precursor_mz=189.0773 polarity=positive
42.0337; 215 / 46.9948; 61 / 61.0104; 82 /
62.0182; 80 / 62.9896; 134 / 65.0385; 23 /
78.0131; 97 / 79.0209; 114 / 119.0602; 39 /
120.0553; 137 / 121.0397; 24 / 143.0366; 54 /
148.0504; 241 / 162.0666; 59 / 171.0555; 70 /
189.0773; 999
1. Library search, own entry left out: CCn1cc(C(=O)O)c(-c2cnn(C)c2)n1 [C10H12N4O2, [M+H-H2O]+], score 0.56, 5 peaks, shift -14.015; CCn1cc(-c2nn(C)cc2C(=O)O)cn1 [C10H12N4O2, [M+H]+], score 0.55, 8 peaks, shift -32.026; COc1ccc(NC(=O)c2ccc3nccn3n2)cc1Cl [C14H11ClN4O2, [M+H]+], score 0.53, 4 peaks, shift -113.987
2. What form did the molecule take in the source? [M+H-H2O]+
3. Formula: C9H10N4O2
4. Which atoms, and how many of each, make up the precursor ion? C9H9N4O+
5. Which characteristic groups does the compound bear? carboxylic acid, pyrazole
6. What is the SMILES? n1(C)cc(-c2nn(C)cc2C(=O)O)cn1
7. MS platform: Orbitrap ID-X, MSn scans merged into one pseudo-MS2
8. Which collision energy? stepped or merged NCE 20/40/45/60
